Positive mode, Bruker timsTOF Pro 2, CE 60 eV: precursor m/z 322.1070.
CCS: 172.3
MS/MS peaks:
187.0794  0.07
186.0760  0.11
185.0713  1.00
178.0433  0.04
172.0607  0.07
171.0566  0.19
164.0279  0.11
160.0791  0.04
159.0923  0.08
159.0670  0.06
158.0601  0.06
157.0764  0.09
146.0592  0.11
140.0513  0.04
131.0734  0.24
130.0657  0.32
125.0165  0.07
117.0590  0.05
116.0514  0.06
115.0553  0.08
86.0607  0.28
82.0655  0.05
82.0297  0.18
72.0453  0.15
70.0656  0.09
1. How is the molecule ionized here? [M+H]+
2. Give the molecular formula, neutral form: C14H16ClN5O2
3. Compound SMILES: Cc1ccc(NC(=O)c2cn(CC(=O)N(C)C)nn2)cc1Cl
